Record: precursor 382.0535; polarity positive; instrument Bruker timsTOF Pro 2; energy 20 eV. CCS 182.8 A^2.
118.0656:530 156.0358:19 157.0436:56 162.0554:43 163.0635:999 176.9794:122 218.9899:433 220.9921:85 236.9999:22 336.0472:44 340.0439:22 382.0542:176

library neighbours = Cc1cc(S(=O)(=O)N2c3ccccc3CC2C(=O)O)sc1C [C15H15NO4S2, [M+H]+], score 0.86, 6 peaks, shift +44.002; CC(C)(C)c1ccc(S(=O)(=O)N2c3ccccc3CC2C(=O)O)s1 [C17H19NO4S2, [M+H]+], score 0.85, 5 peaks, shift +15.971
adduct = [M+H]+
candidate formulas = C11H18ClF2NO7S (+0.4 ppm), C15H15N3O5S2 (+2.4 ppm), C11H13ClFN5O7 (-6.6 ppm), C8H13ClF4N7O2P (-8.1 ppm), C10H20ClNO10S (-9.0 ppm); 166 CHNOPSFCl formulas within 10 ppm
formula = C15H15N3O5S2
precursor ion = C15H16N3O5S2+
fragments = 176.9794 C4H5N2O2S2+, 157.0436 C6H9N2OS+, 118.0656 C8H8N+
smiles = c1ccc2c(c1)N(S(=O)(=O)c1sc(NC(C)=O)nc1C)C(C(=O)O)C2
